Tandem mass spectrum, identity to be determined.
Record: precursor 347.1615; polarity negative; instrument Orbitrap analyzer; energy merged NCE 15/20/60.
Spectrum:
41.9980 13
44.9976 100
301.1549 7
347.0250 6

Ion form [M+HCOO]-; neutral M computed as 347.1615 - 44.9982 = 302.1633.
Considering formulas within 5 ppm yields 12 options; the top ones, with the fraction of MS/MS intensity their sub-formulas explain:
C17H22N2O3 +0.8 ppm, 100%
C15H24F2N2S +1.6 ppm, 100%
C12H23ClN6O +3.7 ppm, 100%
C11H23N6O2P +4.3 ppm, 100%
Equal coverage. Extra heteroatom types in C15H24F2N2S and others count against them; C17H22N2O3 stands (+0.8 ppm, RDBE 8).
Going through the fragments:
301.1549 C17H21N2O3-, loss of formic acid from the adduct (CH2O2)
44.9976 CHO2-, loss of C17H22N2O3
41.9980 CNO-, loss of C17H23NO4; cyanate
Record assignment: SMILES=CC1(O)CC(NC(=O)OC(C)(C)C)(c2ccc(C#N)cc2)C1; formula=C17H22N2O3
